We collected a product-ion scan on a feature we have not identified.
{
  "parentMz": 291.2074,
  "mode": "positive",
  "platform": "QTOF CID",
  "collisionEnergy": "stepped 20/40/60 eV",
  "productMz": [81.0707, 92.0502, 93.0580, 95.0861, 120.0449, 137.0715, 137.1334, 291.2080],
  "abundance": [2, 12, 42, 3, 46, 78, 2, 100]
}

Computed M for [M+H]+: 291.2074 - 1.0073 = 290.2001
Against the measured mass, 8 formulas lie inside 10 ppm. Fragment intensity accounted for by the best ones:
C10H26N8S 0.0 ppm, 26%
C17H26N2O2 +2.4 ppm, 99%
C15H31O3P -3.3 ppm, 3%
C12H27ClN6 +5.3 ppm, 3%
C10H23FN8O +7.7 ppm, 26%
Selected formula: C17H26N2O2 (error +2.4 ppm, RDBE 6).
Explaining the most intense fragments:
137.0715 C7H9N2O+, loss of C10H18O
120.0449 C7H6NO+, loss of C10H21NO
93.0580 C6H7N+, loss of C11H20NO2
92.0502 C6H6N+, loss of C11H21NO2
The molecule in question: N-[1-(hydroxymethyl)-3,3,5-trimethylcyclohexyl]-2-(pyridin-3-yl)acetamide (C17H26N2O2), SMILES CC1CC(C)(C)CC(CO)(NC(=O)Cc2cccnc2)C1.
